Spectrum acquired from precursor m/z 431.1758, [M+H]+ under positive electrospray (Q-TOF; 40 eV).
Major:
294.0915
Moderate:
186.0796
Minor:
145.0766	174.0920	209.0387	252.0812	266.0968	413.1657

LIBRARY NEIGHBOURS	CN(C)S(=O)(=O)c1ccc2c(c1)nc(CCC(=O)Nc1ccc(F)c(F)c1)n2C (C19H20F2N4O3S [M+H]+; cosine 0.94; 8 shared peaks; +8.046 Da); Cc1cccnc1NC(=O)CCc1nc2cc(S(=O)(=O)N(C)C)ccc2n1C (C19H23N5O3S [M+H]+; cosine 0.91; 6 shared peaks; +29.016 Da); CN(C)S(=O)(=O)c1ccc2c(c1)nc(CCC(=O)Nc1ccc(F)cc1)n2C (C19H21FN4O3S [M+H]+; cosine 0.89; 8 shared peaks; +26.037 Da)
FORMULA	C21H26N4O4S
FRAGMENTS	413.1657 C21H25N4O3S+, 174.0920 C11H12NO+
NEUTRAL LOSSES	H2O (water) to 413.1657
SMILES	CCOc1ccc(NC(=O)CCc2nc3cc(S(=O)(=O)N(C)C)ccc3n2C)cc1
